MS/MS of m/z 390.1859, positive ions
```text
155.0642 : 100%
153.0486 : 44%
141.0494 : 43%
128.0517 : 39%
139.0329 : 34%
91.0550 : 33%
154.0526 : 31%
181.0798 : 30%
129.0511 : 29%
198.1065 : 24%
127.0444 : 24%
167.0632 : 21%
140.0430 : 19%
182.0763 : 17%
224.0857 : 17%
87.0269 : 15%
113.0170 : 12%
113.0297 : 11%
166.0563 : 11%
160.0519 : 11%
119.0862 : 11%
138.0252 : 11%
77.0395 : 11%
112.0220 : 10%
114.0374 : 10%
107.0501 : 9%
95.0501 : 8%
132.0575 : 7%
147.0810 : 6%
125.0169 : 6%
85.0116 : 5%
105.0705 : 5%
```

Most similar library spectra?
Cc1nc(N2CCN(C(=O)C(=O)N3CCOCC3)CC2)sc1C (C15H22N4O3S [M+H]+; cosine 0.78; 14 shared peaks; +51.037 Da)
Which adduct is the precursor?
[M+H]+
So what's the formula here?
C20H27N3O3S
Peak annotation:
155.0642 C7H11N2S+, 153.0486 C7H9N2S+, 141.0494 C6H9N2S+
In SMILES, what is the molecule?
CCc1cnc(N2CCN(C(=O)C(Oc3ccccc3)C(C)(C)O)CC2)s1
Instrument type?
Bruker timsTOF Pro 2
Energy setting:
60 eV
CCS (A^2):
191.5
